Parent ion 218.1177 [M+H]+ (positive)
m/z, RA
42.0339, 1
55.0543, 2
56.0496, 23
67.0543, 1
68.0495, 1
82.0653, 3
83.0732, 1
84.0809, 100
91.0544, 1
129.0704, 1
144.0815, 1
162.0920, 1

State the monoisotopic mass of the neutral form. 217.1103. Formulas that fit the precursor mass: C13H15NO2 (+0.7 ppm), C6H15N7S (-2.5 ppm), C10H16FNO3 (-4.6 ppm), C8H16ClN5 (+4.6 ppm). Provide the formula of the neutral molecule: C13H15NO2. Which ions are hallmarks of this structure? 84.0809 = tetrahydropyridinium (piperidine type). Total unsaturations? 7. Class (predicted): Indolizidines. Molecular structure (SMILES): O=C1C=C2C=CC3CC2(O1)C1CCCCN31. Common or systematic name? Securinine. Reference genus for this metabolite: Flueggea. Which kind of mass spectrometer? Orbitrap ID-X. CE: 60% (normalized).
